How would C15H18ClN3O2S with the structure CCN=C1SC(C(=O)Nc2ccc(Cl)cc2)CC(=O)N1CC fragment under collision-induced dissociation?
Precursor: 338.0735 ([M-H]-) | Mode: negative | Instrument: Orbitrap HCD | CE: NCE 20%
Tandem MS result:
239.9893 ... 592,
131.0645 ... 1000,
126.0112 ... 53
